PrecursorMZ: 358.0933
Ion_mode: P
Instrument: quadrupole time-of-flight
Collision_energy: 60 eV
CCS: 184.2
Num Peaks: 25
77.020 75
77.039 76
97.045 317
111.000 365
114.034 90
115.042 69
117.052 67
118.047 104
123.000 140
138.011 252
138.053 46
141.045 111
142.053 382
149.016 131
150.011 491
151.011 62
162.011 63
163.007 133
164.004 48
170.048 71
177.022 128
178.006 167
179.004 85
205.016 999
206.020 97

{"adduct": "[M+H]+", "formula": "C16H15ClF3N3O", "smiles": "O=C(c1cnn(-c2cccc(Cl)c2)c1)N1CCC(C(F)(F)F)CC1"}
